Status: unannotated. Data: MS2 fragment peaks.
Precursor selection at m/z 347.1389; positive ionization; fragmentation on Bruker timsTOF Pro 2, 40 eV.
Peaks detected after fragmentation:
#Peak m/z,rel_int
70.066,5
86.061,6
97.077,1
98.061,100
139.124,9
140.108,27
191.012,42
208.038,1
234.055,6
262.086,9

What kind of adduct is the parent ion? [M+H]+
Which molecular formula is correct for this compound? C16H18F4N2O2
Structure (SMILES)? CC(CCN1CCCC1=O)NC(=O)c1cc(C(F)(F)F)ccc1F
